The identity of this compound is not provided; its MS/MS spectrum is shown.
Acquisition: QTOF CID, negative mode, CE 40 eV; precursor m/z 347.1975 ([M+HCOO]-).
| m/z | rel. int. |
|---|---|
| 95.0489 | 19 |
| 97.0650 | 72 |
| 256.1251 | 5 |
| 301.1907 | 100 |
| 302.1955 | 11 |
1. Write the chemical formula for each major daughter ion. 301.1907 C18H25N2O2-, 97.0650 C6H9O-, 95.0489 C6H7O-
2. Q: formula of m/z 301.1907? C18H25N2O2-
3. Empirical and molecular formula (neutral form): C18H26N2O2
4. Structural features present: amide; alcohol; aniline nitrogen; benzene ring; piperidine
5. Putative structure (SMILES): O=C(NC1CCN(c2ccccc2)CC1)C1(O)CCCCC1
